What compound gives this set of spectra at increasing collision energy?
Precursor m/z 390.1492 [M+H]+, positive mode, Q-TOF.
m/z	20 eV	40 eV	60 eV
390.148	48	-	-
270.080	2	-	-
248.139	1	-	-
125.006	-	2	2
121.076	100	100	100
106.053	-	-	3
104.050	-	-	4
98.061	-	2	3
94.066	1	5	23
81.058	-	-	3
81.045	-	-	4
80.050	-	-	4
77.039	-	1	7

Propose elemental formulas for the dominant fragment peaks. 121.076 C7H9N2+; 94.066 C6H8N+. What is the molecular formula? C19H23N3O4S. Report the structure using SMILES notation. c12cn[nH]c1C(NC(=O)C1(S(=O)(=O)c3ccccc3)CCOCC1)CCC2.
